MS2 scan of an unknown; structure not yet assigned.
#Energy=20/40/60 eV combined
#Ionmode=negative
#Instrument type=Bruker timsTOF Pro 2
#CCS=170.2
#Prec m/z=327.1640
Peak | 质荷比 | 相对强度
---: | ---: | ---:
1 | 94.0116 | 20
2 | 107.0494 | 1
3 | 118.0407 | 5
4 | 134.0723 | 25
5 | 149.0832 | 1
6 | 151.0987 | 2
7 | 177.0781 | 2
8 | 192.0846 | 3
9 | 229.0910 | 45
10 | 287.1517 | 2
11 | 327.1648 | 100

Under [M-H]-, neutral M equals 327.1640 + 1.0073 = 328.1713 Da.
Accurate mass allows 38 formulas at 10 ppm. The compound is C15H22F2N4O2 (+0.6 ppm, 6 rings plus double bonds).
Fragment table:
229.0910 C9H11F2N4O-, loss of C6H10O
192.0846 C8H12F2NO2-, loss of C7H9N3
134.0723 C7H8N3-, loss of C8H13F2NO2
118.0407 C6H4N3-, loss of C9H17F2NO2
94.0116 C2H2F2NO-, loss of C13H19N3O
What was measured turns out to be O=C(N1CCCCC1c1nc[nH]n1)C(F)(F)C1(O)CCCCC1, i.e. C15H22F2N4O2.
